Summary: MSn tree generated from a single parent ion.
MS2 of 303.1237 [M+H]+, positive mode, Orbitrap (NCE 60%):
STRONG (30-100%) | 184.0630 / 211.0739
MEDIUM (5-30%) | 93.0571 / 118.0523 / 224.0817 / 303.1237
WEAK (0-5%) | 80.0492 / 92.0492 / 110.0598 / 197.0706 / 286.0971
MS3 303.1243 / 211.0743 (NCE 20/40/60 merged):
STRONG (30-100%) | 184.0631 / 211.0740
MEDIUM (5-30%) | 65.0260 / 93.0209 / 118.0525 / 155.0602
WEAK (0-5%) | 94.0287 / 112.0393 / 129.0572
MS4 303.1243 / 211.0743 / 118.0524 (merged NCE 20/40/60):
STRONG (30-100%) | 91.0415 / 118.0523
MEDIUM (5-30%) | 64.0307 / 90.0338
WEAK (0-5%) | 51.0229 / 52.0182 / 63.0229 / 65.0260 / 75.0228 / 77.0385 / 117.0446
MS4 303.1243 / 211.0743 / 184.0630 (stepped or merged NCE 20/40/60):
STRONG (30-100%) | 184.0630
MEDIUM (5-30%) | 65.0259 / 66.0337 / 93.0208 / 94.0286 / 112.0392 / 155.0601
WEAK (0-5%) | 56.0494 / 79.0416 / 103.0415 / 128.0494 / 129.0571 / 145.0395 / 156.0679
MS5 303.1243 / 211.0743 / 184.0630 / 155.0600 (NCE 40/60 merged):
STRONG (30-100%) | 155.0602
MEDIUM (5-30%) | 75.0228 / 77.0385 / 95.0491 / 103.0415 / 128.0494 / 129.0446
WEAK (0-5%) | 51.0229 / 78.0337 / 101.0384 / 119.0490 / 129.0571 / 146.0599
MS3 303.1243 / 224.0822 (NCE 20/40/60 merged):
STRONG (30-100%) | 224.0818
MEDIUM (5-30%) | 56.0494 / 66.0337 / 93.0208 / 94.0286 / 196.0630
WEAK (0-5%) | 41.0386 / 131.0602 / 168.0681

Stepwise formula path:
C18H15N4O+, minus C6H6N gives C12H9N3O+, minus CHN gives C11H8N2O+, minus CHO gives C10H7N2+
C18H15N4O+, minus C5H5N gives C13H10N3O+
FORMULA	C18H14N4O
SMILES	c1ccc(CNc2ccc(-c3nc4ncccc4o3)cc2)nc1
